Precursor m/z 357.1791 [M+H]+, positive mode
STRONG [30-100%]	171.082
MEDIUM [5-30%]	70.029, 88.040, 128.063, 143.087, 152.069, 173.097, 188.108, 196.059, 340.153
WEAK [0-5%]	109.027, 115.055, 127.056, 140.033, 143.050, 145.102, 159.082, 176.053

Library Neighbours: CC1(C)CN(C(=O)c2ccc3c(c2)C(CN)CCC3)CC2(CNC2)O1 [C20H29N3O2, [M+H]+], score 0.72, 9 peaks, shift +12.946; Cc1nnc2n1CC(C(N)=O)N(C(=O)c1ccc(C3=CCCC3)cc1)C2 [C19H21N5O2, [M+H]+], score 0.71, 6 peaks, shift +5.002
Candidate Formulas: C20H27ClF2O (-0.1 ppm), C21H25FN2S (-1.2 ppm), C18H23F3N2O2 (+1.9 ppm), C18H26F2N2OS (-4.4 ppm), C16H22F6N2 (+8.7 ppm); 59 CHNOPSFCl formulas within 10 ppm
Formula: C18H23F3N2O2
Fragments: 340.153 C18H21F3NO2+; 196.059 C7H9F3NO2+; 173.097 C12H13O+; 152.069 C6H9F3N+; 88.040 C3H6NO2+
Smiles: CC1C(C(F)(F)F)OCCN1C(=O)c1ccc2c(c1)C(CN)CCC2
Instrument: Bruker timsTOF Pro 2
Collision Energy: 40 eV
Ccs: 189.5
